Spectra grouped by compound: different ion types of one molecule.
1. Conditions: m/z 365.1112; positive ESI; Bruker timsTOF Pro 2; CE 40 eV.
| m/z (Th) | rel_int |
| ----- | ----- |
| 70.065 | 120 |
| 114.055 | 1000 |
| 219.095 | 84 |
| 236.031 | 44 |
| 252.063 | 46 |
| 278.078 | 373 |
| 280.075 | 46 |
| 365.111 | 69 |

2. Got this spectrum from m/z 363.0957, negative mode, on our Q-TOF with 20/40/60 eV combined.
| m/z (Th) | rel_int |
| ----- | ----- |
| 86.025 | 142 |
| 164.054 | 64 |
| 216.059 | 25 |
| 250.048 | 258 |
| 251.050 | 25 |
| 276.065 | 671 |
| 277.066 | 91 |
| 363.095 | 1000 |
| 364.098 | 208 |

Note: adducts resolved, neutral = 364.1039 from 365.1112 as [M+H]+, 364.1030 from 363.0957 as [M-H]-.
Formula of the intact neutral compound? C16H20N4O2S2. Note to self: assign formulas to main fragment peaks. from the [M-H]- precursor, 276.065 C13H14N3S2-; 250.048 C11H12N3S2-; 86.025 C3H4NO2-. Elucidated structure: CC1CCc2c(sc3nc(SCCN4CCOC4=O)nc(N)c23)C1.
